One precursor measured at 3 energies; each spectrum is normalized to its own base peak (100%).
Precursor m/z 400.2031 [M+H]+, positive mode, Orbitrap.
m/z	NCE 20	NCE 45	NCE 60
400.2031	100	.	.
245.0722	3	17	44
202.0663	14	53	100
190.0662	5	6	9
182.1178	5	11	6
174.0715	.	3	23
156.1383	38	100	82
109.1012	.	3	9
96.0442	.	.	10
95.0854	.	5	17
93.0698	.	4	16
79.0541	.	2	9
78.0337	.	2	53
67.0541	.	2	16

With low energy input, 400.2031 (C22H27FN3O3+) is the prominent product ion; with high energy input, 202.0663 (C12H9FNO+) is.
Best-fit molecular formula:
C22H26FN3O3
Report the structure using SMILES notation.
O=C(NCc1ccc(Oc2cccnc2)c(F)c1)N1CCC(C2CCOCC2)C1
